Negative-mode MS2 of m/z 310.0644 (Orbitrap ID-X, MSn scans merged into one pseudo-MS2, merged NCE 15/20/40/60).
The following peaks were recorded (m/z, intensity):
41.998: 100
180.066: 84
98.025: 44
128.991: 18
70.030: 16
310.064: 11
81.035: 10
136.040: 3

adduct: [M-H]-
neutral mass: 311.0724
candidate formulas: C9H15F5NO3P (+2.3 ppm), C15H15ClFNO3 (-2.5 ppm), C10H18ClN3O4S (+3.3 ppm), C7H17Cl2F2N5O2 (-3.4 ppm); 29 CHNOPSFCl formulas within 5 ppm
formula: C15H15ClFNO3
fragments: 180.066 C9H10NO3-; 128.991 C6H3ClF-; 98.025 C4H4NO2-; 70.030 C3H4NO-; 41.998 CNO-
smiles: CC(O)(CNC(=O)c1c(F)cccc1Cl)Cc1ccco1
